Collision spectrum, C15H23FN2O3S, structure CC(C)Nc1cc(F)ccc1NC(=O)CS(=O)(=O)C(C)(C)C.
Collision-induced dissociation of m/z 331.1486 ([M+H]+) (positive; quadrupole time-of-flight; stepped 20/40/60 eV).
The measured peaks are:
m/z 331.1492, Int. 26
m/z 289.1018, Int. 11
m/z 211.1248, Int. 23
m/z 169.0777, Int. 37
m/z 151.0671, Int. 21
m/z 127.0672, Int. 100
m/z 110.0405, Int. 29
m/z 83.0291, Int. 6
